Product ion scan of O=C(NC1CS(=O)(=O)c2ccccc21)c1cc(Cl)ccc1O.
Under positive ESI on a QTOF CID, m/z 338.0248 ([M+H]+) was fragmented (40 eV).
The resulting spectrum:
98.9997	10	C5H4Cl+
103.0544	6	C8H7+
126.9949	14	C6H4ClO+
154.9898	100	C7H4ClO2+
167.0163	5	C8H7O2S+
CCS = 173.9
